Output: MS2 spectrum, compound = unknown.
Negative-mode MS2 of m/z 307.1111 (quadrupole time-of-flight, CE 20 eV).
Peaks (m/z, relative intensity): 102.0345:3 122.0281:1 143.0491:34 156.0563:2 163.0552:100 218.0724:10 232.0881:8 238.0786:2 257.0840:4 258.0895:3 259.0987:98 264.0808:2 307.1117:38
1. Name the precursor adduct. [M-H]-
2. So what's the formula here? C16H13FN6
3. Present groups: aniline nitrogen, nitrile, benzene ring, aryl fluoride
4. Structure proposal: Fc1ccc(NCc2cccc(C#N)c2)cc1-n1nnnc1C
